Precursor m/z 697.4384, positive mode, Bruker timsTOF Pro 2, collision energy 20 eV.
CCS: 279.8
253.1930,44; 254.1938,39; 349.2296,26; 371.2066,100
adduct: [2M+H]+
formula: C18H28N4O3
fragments: 253.1930 C14H25N2O2+
groups: methoxy; urea
smiles: COCC1(CNC(=O)NC2CCC(Oc3cnccn3)CC2)CCC1
